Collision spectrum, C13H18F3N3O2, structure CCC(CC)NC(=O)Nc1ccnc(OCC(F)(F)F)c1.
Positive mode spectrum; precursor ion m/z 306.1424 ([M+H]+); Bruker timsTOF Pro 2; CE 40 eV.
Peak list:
```
82.053=0.08 [C4H6N2+]
93.045=0.46 [C5H5N2+]
110.048=0.31 [C5H6N2O+]
119.024=0.03 [C6H3N2O+]
148.113=0.04
149.115=0.03
173.053=0.14
193.059=1.00 [C7H8F3N2O+]
199.032=0.03 [C8H5F2N2O2+]
219.038=0.07 [C8H6F3N2O2+]
```
CCS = 172.9
